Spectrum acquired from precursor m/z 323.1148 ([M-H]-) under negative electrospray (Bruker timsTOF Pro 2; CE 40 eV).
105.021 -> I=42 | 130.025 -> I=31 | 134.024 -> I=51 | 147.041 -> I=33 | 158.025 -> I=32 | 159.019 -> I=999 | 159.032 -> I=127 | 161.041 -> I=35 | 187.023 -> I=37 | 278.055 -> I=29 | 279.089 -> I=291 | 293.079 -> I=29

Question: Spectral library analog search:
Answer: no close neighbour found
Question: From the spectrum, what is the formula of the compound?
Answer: C17H16N4O3
Question: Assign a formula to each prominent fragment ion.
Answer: 279.089 C15H11N4O2-, 159.019 C8H3N2O2-, 147.041 C7H5N3O-, 134.024 C7H4NO2-
Question: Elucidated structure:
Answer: COc1cc(C#N)ccc1OCc1cc(-c2cnn(C)c2C)no1
